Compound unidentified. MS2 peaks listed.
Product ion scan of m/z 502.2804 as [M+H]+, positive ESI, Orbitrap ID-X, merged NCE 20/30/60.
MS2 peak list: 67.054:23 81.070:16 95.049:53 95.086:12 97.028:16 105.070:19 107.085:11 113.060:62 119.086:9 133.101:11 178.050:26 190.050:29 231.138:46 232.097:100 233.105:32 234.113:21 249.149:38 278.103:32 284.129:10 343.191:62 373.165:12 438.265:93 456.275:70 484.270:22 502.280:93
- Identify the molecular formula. C28H39NO7
- Which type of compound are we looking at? Amino acids, peptides, and analogues
- Groups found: carboxylic acid, lactam, phenol, alcohol, benzene ring
- SMILES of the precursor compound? CC(C)C(C(=O)O)N1Cc2c(cc(O)c3c2OC2(C3)C(C)CCC3C(C)(C)C(O)C(O)CC32C)C1=O
